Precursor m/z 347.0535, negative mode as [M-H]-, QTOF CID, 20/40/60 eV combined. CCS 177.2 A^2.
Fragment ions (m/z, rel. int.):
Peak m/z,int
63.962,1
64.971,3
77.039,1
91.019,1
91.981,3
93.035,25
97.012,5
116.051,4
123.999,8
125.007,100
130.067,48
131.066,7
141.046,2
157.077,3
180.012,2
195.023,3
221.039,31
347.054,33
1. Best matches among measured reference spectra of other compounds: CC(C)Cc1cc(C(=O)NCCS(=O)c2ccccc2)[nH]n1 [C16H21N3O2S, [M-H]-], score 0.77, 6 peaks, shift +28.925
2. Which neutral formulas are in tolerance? C16H16N2O3S2 (+1.6 ppm), C15H12F4O5 (-3.8 ppm), C16H11ClF2N4O (+5.3 ppm); 124 CHNOPSFCl formulas within 10 ppm
3. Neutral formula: C16H16N2O3S2
4. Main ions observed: 221.039 C10H9N2O2S-, 125.007 C6H5OS-, 123.999 C6H4OS-, 116.051 C8H6N-, 97.012 C5H5S-, 91.981 CH2NO2S-, 64.971 HO2S-
5. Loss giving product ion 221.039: C6H6OS
6. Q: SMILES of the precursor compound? Cc1cc(C#N)ccc1S(=O)(=O)NCCS(=O)c1ccccc1
